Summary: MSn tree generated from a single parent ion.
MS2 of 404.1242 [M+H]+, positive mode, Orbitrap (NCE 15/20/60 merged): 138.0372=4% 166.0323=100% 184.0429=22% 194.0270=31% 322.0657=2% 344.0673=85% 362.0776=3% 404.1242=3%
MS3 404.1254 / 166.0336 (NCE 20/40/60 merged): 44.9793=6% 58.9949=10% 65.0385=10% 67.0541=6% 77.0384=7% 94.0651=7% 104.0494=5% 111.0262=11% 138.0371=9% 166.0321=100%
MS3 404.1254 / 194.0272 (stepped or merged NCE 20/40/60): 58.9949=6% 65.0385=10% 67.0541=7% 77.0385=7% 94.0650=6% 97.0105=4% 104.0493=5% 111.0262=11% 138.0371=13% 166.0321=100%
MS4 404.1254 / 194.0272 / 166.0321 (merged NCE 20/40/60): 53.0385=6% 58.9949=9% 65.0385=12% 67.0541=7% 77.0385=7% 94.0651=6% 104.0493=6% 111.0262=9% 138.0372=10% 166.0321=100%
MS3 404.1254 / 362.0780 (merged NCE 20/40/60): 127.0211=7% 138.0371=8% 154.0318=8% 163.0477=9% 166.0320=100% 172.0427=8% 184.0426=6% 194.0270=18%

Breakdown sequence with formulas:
C17H21F3N3O3S+, minus C8H13F3N2O gives C9H8NO2S+, minus CO gives C8H8NOS+
C17H21F3N3O3S+, minus C3H6 gives C14H15F3N3O3S+
Top-ranked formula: C17H20F3N3O3S. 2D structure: Cc1sc(NC(=O)Cn2nc(C(F)(F)F)cc2C)c(C(=O)OC(C)C)c1C.
